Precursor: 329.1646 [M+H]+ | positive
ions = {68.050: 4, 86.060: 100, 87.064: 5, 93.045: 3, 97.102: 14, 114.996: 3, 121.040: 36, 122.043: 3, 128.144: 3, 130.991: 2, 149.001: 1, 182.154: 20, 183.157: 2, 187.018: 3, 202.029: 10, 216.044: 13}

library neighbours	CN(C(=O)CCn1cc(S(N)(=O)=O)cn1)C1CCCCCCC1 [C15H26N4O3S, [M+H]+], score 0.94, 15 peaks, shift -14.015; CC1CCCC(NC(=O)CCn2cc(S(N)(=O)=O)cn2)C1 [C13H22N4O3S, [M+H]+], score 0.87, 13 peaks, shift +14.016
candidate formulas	C12H18F2N8O (+0.5 ppm), C14H24N4O3S (+1.3 ppm), C12H26F2N4S2 (+1.9 ppm), C12H21FN8S (-6.3 ppm); 43 CHNOPSFCl formulas within 10 ppm
formula	C14H24N4O3S
rdbe	5
smiles	CN(C(=O)CCn1cc(S(N)(=O)=O)cn1)C1CCCCCC1
instrument	Bruker timsTOF Pro 2
collision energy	40 eV
ccs	186.1
